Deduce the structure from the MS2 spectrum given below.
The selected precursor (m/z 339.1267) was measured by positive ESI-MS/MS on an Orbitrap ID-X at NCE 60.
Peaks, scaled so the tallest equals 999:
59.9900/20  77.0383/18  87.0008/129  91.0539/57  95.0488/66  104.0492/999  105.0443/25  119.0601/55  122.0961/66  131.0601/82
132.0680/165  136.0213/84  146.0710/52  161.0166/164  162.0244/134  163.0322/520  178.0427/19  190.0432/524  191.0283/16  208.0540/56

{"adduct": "[M+H]+", "neutral_mass": "338.1201", "precursor_ion": "C18H19N4OS+", "fragments": "190.0432 C9H8N3S+, 161.0166 C8H5N2S+, 122.0961 C8H12N+, 104.0492 C7H6N+, 91.0539 C7H7+", "formula": "C18H18N4OS", "rdbe": "12", "groups": "amide; thioether; benzene ring", "smiles": "Cc1ccc(NC(=O)CSc2ncn(-c3ccccc3)n2)c(C)c1"}
